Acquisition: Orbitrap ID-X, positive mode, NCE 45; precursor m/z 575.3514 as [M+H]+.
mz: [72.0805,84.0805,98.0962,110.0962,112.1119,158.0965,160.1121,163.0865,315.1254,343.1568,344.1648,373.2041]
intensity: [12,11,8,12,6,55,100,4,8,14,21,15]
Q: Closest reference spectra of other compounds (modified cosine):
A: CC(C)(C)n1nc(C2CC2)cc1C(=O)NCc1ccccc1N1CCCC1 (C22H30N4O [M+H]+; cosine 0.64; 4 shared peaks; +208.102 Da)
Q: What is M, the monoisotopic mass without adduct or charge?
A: 574.3420
Q: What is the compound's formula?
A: C36H42N6O
Q: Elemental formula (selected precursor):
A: C36H43N6O+
Q: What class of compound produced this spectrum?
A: Benzene and substituted derivatives / Biphenyls and derivatives
Q: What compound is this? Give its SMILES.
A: Cc1cn(CCN2CCN(c3ccccc3-c3cc(C#N)cc(C(=O)NCCCN4CCCC4)c3)CC2)c2ccccc12
